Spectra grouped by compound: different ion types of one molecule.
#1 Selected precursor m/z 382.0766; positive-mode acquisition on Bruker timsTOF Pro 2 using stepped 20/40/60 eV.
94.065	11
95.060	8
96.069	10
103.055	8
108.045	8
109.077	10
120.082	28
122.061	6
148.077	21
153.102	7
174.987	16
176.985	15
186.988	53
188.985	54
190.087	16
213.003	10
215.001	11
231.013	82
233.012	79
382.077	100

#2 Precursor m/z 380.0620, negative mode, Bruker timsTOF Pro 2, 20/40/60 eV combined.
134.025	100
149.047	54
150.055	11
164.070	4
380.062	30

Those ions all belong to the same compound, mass 381.0693 from 382.0766 as [M+H]+, 381.0693 from 380.0620 as [M-H]-.
1. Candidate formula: C16H20BrN3O3
2. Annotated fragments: from the [M+H]+ precursor, 231.013 C8H12BrN2O+, 190.087 C11H12NO2+, 186.988 C6H8BrN2+, 148.077 C9H10NO+, 120.082 C8H10N+
3. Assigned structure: C(C)(=O)Nc1ccc(OCC(O)Cn2nc(C)c(Br)c2C)cc1
4. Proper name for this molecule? N-{4-[3-(4-bromo-3,5-dimethyl-1H-pyrazol-1-yl)-2-hydroxypropoxy]phenyl}acetamide
